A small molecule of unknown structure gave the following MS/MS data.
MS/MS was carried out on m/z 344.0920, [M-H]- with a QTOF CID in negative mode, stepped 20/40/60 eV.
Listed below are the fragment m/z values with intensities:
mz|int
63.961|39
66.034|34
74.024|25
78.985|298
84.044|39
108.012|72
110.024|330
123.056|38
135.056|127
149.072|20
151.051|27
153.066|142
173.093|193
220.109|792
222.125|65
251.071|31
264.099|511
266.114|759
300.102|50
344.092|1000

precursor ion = C13H18N3O6S-
fragments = 266.114 C12H16N3O4-; 264.099 C12H14N3O4-; 220.109 C11H14N3O2-
formula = C13H19N3O6S
groups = carboxylic acid, amide, sulfonamide, morpholine
smiles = C1COC(CN(CC(=O)O)S(C)(=O)=O)CN1C(=O)c1ccc[nH]1
